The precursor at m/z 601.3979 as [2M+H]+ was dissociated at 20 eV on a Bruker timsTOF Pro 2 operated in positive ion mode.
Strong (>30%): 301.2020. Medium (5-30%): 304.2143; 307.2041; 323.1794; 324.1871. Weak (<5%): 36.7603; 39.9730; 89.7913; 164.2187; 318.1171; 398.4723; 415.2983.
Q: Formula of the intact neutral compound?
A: C17H24N4O
